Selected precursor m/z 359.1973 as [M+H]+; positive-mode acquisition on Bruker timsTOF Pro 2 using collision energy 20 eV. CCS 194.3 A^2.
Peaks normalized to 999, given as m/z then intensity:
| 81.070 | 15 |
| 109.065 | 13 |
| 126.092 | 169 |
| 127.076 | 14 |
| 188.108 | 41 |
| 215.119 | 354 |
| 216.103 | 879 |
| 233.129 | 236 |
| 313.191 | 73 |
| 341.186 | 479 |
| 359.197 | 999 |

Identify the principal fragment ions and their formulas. 341.186 C20H25N2O3+; 313.191 C19H25N2O2+; 233.129 C13H17N2O2+; 216.103 C13H14NO2+; 215.119 C13H15N2O+; 188.108 C12H14NO+; 126.092 C7H12NO+. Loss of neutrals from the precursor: H2O (water) to 341.186; CH2O2 (formic acid (or H2O + CO)) to 313.191. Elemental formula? C20H26N2O4. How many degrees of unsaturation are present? 9. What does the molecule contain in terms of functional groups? carboxylic acid, amide, lactam, benzene ring. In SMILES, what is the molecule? Cc1ccc(N2CCC(C(=O)NC3CCC(C(=O)O)CC3)C2=O)cc1C.
